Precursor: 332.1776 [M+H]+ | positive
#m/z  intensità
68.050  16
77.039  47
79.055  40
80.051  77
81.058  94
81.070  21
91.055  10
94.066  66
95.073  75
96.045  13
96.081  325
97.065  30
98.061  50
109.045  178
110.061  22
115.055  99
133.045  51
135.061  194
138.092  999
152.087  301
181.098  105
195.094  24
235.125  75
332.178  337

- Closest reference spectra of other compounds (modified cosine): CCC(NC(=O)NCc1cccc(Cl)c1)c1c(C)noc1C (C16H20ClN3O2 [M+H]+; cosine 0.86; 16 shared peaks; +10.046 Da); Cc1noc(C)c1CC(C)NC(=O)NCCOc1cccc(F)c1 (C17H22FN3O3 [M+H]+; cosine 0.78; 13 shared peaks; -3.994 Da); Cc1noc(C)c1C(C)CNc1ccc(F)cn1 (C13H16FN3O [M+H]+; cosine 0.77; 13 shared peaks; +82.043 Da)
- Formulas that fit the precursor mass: C18H22FN3O2 (+2.2 ppm), C15H26ClF4N (+4.0 ppm), C21H21N3O (+5.6 ppm); 36 CHNOPSFCl formulas within 10 ppm
- Formula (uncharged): C18H22FN3O2
- Elemental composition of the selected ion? C18H23FN3O2+
- Characteristic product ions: 109.045 = fluorobenzyl
- What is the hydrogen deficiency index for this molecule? 9
- Candidate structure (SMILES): C1C(NC(=O)NC(CC)c2c(C)noc2C)C1c1cccc(F)c1
- Instrument: Bruker timsTOF Pro 2
- Energy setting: stepped 20/40/60 eV
- Collision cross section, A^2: 180.3
